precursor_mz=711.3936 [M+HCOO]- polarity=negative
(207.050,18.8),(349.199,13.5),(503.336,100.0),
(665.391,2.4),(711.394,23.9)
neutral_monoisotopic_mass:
666.3979
Which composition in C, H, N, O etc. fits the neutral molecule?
C36H58O11
Fragment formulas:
503.336 C30H47O6-, 349.199 C20H29O5-, 207.050 C7H11O7-
Assign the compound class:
Lipids and lipid-like molecules > Prenol lipids > Triterpenoids
Output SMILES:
CC1(C)CCC2(C(=O)OC3OC(CO)C(O)C(O)C3O)CCC3(C)C(=CCC4C5(C)CC(O)C(O)C(C)(C)C5C(O)CC43C)C2C1O
MS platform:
Orbitrap ID-X
Energy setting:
NCE 20
